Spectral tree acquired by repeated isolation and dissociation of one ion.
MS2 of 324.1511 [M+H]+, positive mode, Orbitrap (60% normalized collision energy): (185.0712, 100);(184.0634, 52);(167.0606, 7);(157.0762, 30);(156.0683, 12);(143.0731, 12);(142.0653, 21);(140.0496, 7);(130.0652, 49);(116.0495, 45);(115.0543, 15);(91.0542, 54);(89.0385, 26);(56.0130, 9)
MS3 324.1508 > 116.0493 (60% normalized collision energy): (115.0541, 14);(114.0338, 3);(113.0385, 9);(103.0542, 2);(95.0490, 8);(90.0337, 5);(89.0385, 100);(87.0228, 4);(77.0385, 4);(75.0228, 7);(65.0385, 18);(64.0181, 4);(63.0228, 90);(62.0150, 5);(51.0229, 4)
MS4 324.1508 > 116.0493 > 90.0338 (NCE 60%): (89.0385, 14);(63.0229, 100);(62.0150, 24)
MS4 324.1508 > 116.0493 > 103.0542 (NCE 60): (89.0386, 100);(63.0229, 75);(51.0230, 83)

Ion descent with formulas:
C19H19FN3O+ -(C11H13FN2O)-> C8H6N+ -(C2H2)-> C6H4N+
- Proposed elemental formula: C19H18FN3O
- Top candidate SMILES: Fc1ccccc1CCNCc1cccc(Oc2ncccn2)c1
- Common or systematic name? 2-(2-fluorophenyl)-N-[3-(pyrimidin-2-yloxy)benzyl]ethanamine
